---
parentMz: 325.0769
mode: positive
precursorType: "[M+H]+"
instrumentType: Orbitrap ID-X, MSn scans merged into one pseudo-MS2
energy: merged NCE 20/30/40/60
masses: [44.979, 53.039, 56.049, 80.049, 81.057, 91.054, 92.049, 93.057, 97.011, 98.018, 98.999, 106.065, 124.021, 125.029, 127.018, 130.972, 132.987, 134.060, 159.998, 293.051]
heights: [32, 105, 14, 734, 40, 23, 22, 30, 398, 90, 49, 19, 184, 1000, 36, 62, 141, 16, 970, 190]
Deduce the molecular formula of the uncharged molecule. C15H17ClN2O2S. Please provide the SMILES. COC(CNC(=O)Nc1ccccc1C)c1ccc(Cl)s1.
